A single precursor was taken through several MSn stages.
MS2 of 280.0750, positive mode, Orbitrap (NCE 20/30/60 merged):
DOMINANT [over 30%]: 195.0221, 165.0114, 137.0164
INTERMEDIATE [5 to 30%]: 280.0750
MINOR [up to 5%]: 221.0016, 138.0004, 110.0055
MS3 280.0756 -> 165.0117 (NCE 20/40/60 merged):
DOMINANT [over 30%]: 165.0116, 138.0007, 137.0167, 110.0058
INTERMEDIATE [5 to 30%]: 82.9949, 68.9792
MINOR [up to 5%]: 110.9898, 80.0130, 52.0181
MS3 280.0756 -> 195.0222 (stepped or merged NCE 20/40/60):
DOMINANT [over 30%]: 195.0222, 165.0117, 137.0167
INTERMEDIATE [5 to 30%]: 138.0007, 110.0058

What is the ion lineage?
C12H14N3O3S+ -(C5H9NO2)-> C7H5N2OS+
C12H14N3O3S+ -(C4H7NO)-> C8H7N2O2S+
{"adduct": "[M+H]+", "formula": "C12H13N3O3S", "smiles": "CC(C)NC(=O)Nc1nc2cc3c(cc2s1)OCO3"}
